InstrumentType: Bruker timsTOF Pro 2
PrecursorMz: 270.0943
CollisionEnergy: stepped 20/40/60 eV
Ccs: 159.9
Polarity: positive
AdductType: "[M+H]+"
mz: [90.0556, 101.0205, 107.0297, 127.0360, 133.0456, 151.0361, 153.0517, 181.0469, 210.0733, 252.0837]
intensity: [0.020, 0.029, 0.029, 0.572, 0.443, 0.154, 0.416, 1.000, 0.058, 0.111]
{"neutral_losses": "H2O (water) to 252.0837, C2H4O2 (acetic acid) to 210.0733", "formula": "C13H13F2NO3", "smiles": "O=C(O)CCNC(=O)C1CC1c1cc(F)ccc1F", "name": "3-{[2-(2,5-difluorophenyl)cyclopropyl]formamido}propanoic acid"}
